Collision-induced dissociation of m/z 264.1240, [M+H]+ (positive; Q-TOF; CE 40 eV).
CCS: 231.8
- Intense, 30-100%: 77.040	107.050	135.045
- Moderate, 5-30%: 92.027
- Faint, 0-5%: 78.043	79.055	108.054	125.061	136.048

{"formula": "C14H17NO4", "smiles": "COc1cccc(C(=O)N2CCC(C)(C(=O)O)C2)c1"}
